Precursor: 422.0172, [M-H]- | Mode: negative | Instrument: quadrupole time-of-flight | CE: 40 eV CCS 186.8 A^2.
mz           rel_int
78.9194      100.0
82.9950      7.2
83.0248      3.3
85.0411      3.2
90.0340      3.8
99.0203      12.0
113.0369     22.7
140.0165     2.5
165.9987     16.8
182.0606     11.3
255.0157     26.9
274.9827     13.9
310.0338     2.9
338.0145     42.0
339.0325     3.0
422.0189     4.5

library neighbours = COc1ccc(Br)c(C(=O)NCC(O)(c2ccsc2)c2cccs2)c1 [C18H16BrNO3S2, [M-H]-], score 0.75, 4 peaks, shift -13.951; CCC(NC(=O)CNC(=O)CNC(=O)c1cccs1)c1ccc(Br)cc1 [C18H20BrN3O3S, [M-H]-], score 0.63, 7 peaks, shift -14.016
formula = C17H18BrN3O3S
fragments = 338.0145 C13H13BrN3O3-, 113.0369 C4H5N2O2-, 78.9194 Br-
smiles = CC(NC(=O)CNC(=O)CNC(=O)c1cccs1)c1ccccc1Br
